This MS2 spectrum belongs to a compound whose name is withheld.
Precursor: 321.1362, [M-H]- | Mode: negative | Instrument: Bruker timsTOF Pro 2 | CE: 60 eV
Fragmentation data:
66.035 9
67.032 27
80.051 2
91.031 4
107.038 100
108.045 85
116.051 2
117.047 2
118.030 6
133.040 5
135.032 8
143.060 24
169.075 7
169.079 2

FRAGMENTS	133.040 C7H5N2O-, 118.030 C7H4NO-, 108.045 C6H6NO-, 91.031 C5H3N2-, 67.032 C3H3N2-, 66.035 C4H4N-
FORMULA	C18H18N4O2
GROUPS	amide, benzene ring, pyridine, imidazole
SMILES	Cc1ccc(C(=O)NC(C)c2cccc(-n3ccnc3)c2)c(=O)[nH]1
